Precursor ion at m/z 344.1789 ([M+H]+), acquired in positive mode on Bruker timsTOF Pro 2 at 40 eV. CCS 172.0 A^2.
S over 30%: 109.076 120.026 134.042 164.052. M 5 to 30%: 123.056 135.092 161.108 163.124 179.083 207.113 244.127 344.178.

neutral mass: 343.1707
precursor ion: C16H24F2N3O3+
fragments: 164.052 C6H8F2NO2+; 120.026 C4H4F2NO+; 109.076 C6H9N2+
formula: C16H23F2N3O3
rdbe: 6
groups: amide, pyrazole
smiles: CCn1cc(C2OCCCC2C(=O)N2CCOCC(F)(F)C2)cn1
